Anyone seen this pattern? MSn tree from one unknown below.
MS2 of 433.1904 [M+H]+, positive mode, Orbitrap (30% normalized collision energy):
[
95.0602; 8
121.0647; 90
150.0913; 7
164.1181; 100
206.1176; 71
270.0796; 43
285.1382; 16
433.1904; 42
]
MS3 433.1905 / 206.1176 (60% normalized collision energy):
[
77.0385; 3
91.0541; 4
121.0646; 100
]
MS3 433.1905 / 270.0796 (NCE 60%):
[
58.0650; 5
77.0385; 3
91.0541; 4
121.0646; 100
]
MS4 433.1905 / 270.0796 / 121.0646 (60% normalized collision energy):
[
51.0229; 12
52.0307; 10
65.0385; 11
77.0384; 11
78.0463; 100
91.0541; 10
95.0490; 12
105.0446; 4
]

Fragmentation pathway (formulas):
C21H29N4O4S+, minus C9H13N3O2S gives C12H16NO2+
C21H29N4O4S+, minus C9H13N3 gives C12H16NO4S+, minus C4H7NO3S gives C8H9O+
Formula: C21H28N4O4S
Smiles: COc1ccc(CC(=O)NCCCS(=O)(=O)N2CCN(c3ccccn3)CC2)cc1
